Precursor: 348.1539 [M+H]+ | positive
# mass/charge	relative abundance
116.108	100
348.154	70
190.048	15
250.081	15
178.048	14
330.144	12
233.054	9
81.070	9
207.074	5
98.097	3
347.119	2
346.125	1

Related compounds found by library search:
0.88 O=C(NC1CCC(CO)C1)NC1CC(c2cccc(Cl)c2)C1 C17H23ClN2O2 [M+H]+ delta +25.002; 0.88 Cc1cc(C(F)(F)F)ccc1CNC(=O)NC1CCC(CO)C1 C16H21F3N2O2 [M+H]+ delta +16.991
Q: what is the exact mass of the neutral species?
347.1457
Possible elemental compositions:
C15H20F3N3O3 (+2.7 ppm), C8H23F2N9S2 (-5.7 ppm), C21H18FN3O (+9.3 ppm); 62 CHNOPSFCl formulas within 10 ppm
Formula:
C15H20F3N3O3
Best-matching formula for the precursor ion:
C15H21F3N3O3+
What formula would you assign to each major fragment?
330.144 C15H19F3N3O2+, 250.081 C9H11F3N3O2+, 233.054 C9H8F3N2O2+, 207.074 C8H10F3N2O+, 190.048 C8H7F3NO+, 178.048 C7H7F3NO+, 116.108 C6H14NO+, 81.070 C6H9+
What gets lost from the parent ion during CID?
H2O (water) to 330.144
Compute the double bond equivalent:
6
Functional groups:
alcohol, urea, pyridine, trifluoromethyl
Best-matching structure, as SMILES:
O=C(NCc1ccc(OCC(F)(F)F)nc1)NC1CCC(CO)C1
Instrument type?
Bruker timsTOF Pro 2
CE:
20 eV
CCS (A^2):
182.3
